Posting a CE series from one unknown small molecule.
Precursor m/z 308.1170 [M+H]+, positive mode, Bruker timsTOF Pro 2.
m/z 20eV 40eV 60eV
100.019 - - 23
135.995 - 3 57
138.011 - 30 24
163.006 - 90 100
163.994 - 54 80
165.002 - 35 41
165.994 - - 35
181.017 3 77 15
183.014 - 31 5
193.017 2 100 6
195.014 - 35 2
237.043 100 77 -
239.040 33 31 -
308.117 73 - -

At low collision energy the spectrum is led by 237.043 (C11H10ClN2O2+); at high energy, 163.006 (C8H4ClN2+) takes over.
Which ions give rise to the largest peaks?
237.043 C11H10ClN2O2+, 193.017 C9H6ClN2O+, 181.017 C8H6ClN2O+, 163.006 C8H4ClN2+
Assigned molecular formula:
C15H18ClN3O2
Resolved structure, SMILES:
CN(CC(O)Cn1cnc2c(Cl)cccc2c1=O)C1CC1
Assigned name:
8-chloro-3-{3-[cyclopropyl(methyl)amino]-2-hydroxypropyl}-3,4-dihydroquinazolin-4-one
